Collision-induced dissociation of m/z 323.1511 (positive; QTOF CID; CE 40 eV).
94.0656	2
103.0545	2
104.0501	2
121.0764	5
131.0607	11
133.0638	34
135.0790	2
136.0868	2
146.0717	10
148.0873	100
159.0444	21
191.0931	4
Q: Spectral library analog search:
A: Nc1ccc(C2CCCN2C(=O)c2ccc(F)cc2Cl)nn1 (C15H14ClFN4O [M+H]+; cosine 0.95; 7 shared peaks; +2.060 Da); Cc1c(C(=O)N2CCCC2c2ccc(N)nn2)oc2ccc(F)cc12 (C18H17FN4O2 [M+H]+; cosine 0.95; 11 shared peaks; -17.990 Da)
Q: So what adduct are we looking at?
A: [M+H]+
Q: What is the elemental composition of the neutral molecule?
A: C18H18N4O2
Q: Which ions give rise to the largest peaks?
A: 159.0444 C10H7O2+, 148.0873 C8H10N3+, 146.0717 C8H8N3+, 133.0638 C9H9O+, 131.0607 C8H7N2+
Q: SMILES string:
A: Cc1c(C(=O)N2CCCC2c2ccc(N)nn2)oc2ccccc12
